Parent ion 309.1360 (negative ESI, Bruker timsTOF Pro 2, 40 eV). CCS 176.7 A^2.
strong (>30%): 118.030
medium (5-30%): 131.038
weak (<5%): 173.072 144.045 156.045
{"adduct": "[M-H]-", "neutral_mass": "310.1430", "candidate_formulas": "C17H18N4O2 (+1.0 ppm), C12H19ClN8 (+3.7 ppm), C11H20F2N4O4 (-6.4 ppm), C11H23ClN4O4 (+8.0 ppm); 32 CHNOPSFCl formulas within 10 ppm", "formula": "C17H18N4O2", "rdbe": "11", "groups": "amide, nitrile, benzene ring, pyrazole", "smiles": "[nH]1nc(C)c(CC(=O)N2CC(Oc3ccc(C#N)cc3)C2)c1C"}
